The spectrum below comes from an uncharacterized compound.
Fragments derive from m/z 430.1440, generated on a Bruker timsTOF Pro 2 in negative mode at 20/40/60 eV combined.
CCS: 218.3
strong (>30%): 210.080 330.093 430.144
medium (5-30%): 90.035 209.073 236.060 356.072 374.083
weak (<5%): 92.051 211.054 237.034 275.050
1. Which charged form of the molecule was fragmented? [M-H]-
2. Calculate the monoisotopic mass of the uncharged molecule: 431.1515
3. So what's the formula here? C21H25N3O5S
4. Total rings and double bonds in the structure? 11
5. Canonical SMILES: C1CC1NS(=O)(=O)c1cccc(NC(=O)c2ccc(NC(=O)OC(C)(C)C)cc2)c1
6. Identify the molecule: tert-butyl N-(4-{[3-(cyclopropylsulfamoyl)phenyl]carbamoyl}phenyl)carbamate
